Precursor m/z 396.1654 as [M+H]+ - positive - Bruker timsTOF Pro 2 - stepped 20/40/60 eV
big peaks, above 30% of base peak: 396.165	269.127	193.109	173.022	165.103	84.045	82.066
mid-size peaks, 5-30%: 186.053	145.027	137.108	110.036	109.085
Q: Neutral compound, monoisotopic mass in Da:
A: 395.1569
Q: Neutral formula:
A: C18H20F3N5O2
Q: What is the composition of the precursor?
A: C18H21F3N5O2+
Q: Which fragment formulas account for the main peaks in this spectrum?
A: 269.127 C14H16F3N2+, 84.045 C4H6NO+, 82.066 C5H8N+
Q: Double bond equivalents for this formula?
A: 10
Q: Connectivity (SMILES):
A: CN(C(=O)c1ccc(C(F)(F)F)cc1)C1CCN(C(=O)c2cn(C)nn2)CC1
